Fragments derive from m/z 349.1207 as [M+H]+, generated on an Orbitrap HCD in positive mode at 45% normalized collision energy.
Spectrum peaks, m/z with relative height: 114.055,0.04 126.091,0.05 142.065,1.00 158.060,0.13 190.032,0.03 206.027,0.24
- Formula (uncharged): C17H20N2O4S
- Putative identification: 2-ethyl-1-[(7-methylquinolin-8-yl)sulfonyl]pyrrolidine-3-carboxylic acid
- Tentative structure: CCC1C(C(=O)O)CCN1S(=O)(=O)c1c(C)ccc2cccnc12
